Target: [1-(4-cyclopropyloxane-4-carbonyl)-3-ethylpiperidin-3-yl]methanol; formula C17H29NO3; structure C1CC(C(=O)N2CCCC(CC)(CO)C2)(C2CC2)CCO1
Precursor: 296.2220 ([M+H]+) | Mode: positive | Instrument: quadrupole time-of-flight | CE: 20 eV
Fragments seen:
79.0542 / 8% C6H7+, 81.0700 / 16% C6H9+, 107.0856 / 5% C8H11+, 125.0967 / 58% C8H13O+, 126.1281 / 9% C8H16N+, 144.1389 / 12% C8H18NO+, 170.1183 / 9% C9H16NO2+, 296.2228 / 100% C17H30NO3+
CCS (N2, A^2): 166.4
